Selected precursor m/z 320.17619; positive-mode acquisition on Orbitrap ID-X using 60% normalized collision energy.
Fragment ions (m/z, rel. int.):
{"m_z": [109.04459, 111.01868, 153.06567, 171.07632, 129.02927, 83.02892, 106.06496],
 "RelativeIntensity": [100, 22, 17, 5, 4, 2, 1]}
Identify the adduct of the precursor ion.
[M+H]+
Which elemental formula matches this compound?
C17H22FN3O2
What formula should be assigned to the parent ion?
C17H23FN3O2+
SMILES:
c1(C(=O)NCc2ccc(F)cc2)cn(CCC)nc1OCCC
